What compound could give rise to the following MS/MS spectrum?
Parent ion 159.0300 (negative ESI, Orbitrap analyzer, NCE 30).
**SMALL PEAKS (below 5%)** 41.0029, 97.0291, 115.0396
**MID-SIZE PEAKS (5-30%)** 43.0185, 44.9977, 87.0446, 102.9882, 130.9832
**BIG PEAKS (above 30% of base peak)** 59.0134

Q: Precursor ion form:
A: [M-H]-
Q: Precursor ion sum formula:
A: C6H7O5-
Q: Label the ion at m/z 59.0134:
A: C2H3O2-
Q: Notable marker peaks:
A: 59.0134 = acetate or sugar cross-ring ion
Q: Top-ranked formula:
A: C6H8O5
Q: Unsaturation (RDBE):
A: 3
Q: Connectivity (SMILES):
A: O=C(O)CCCC(=O)C(=O)O
Q: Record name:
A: 2-Oxoadipic acid
Q: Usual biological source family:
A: Hominidae
